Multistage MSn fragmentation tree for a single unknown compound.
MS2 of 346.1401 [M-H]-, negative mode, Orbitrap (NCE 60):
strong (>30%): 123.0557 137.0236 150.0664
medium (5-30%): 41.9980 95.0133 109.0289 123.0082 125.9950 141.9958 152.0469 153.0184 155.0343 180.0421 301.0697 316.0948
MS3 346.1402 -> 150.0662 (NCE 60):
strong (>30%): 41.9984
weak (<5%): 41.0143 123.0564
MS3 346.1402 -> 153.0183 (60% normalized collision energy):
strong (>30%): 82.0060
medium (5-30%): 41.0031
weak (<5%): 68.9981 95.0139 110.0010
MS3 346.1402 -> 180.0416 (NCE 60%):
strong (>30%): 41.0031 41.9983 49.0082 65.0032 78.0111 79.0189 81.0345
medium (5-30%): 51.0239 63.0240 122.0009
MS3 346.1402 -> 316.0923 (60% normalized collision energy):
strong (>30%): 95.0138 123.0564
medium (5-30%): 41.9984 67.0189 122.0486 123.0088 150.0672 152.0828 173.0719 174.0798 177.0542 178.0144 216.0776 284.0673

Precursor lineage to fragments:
C17H20N3O5- -(C10H12O4)-> C7H8N3O-
C17H20N3O5- -(C2H6)-> C15H14N3O5-
1. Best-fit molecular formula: C17H21N3O5
2. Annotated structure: COc1cc(C(=O)NCc2nc(=O)c(C)c(C)[nH]2)cc(OC)c1OC
